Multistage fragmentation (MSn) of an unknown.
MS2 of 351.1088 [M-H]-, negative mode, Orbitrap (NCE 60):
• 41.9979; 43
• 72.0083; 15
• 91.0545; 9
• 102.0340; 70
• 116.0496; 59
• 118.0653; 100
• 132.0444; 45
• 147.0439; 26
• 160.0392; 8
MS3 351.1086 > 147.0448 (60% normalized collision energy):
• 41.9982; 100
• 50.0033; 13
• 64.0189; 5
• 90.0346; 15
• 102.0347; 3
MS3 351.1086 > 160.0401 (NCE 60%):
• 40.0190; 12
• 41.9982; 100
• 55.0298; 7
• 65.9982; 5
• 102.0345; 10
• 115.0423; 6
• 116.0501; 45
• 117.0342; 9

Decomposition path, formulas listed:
C18H15N4O4- -(C9H8N4O2)-> C9H7O2-
Provide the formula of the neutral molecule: C18H16N4O4. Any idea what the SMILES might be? C(=O)(O)C(Cc1ccccc1)NC(=O)Cn1nnc2ccccc2c1=O.
